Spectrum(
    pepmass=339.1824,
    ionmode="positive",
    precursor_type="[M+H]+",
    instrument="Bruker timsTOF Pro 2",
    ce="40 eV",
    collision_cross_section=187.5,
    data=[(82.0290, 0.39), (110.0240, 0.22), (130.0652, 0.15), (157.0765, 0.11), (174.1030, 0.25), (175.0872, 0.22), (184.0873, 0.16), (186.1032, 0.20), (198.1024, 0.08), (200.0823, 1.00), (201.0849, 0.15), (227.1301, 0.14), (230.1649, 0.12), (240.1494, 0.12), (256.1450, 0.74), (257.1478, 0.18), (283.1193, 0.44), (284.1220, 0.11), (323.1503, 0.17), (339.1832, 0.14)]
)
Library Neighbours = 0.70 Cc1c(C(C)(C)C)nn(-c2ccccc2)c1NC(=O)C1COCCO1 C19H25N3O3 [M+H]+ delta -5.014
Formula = C19H22N4O2
Fragments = 283.1193 C15H15N4O2+; 256.1450 C15H18N3O+; 200.0823 C11H10N3O+
Smiles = Cc1cc(C(=O)Nc2c(C)c(C(C)(C)C)nn2-c2ccccc2)on1
Name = N-(3-tert-butyl-4-methyl-1-phenyl-1H-pyrazol-5-yl)-3-methyl-1,2-oxazole-5-carboxamide
